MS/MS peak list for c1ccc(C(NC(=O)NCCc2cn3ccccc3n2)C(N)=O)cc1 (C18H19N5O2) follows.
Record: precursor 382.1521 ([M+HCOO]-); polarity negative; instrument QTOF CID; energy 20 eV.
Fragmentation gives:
strong (>30%): 149.072 336.147
medium (5-30%): 116.052
weak (<5%): 293.138 337.161
Ion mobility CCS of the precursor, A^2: 191.9
